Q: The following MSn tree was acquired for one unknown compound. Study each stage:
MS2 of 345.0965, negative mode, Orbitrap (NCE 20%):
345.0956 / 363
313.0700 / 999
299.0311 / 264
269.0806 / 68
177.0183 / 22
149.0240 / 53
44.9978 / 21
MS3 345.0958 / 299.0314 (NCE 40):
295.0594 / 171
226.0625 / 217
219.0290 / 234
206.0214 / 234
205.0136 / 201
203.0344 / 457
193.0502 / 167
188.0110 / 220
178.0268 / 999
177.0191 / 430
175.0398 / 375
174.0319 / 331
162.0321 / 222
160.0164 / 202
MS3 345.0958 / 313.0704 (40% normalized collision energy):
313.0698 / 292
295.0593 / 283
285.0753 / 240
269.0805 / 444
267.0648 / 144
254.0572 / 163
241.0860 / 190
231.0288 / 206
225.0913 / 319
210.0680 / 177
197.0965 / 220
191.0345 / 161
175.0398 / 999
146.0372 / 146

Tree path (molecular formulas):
C18H17O7-, minus CH4O gives C17H13O6-
{"adduct": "[M-H]-", "formula": "C18H18O7", "class": "Ethers", "smiles": "COCc1c(O)cc(C)cc1Oc1c(C)c2c(c(O)c1O)C(=O)OC2"}
